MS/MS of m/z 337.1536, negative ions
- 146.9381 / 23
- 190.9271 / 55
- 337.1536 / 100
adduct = [M+Cl]-
formula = C15H22N6O
precursor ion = C15H22ClN6O-
instrument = Orbitrap ID-X
collision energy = NCE 15
